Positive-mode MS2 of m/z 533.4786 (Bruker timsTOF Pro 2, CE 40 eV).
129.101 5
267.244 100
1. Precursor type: [2M+H]+
2. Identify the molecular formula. C16H30N2O
3. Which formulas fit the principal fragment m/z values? 267.244 C16H31N2O+, 129.101 C6H13N2O+
4. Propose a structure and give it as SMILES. CC1(C)CC(NCCC2CCC(=O)N2)CC(C)(C)C1
